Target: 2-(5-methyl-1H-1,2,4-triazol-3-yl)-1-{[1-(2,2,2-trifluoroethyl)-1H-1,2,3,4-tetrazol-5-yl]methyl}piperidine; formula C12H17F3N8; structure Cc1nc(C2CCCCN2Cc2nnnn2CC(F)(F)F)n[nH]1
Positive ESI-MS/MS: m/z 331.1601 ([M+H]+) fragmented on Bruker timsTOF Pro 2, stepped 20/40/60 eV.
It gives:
m/z|intensidad
179.1299|100
136.0873|14
150.1030|14
96.0810|4
248.1126|3
137.0325|3
148.0878|3
82.0652|3
84.0558|3
122.0713|2
162.1029|2
